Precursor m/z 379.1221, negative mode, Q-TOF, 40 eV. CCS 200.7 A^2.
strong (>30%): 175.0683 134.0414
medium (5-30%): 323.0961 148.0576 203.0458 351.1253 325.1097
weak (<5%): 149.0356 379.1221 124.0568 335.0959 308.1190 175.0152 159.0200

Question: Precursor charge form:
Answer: [M-H]-
Question: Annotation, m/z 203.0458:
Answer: C10H7N2O3-
Question: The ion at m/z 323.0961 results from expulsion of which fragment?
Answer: C3H4O
Question: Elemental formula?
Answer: C20H17FN4O3
Question: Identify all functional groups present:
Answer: amide, lactam, benzene ring, pyrazole, aryl fluoride
Question: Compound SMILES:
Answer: Cc1cc(F)ccc1-n1ccc(C(=O)Nc2ccc3c(c2)NC(=O)C(C)O3)n1
Question: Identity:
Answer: 1-(4-fluoro-2-methylphenyl)-N-(2-methyl-3-oxo-3,4-dihydro-2H-1,4-benzoxazin-6-yl)-1H-pyrazole-3-carboxamide
